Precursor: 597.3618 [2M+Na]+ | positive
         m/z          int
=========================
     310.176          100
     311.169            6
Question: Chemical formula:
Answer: C14H21N7
Question: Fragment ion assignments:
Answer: 310.176 C14H21N7Na+
Question: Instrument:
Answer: Bruker timsTOF Pro 2
Question: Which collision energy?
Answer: 20 eV
